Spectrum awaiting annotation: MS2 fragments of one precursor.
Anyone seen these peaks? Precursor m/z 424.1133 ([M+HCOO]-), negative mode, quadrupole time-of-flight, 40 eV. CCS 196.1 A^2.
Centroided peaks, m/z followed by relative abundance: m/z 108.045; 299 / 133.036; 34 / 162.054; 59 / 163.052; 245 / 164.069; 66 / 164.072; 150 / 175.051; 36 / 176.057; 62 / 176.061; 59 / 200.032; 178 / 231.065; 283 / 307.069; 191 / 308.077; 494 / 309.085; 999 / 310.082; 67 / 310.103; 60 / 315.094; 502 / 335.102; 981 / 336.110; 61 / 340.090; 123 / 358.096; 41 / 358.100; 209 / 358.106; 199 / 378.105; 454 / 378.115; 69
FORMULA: C18H16F3N3O3
GROUPS: amide, lactam, phenol, benzene ring, pyridine, piperazine, trifluoromethyl
SMILES: Cc1cc(C(=O)N2CCNC(=O)C2c2ccc(C(F)(F)F)cc2)cc(O)n1
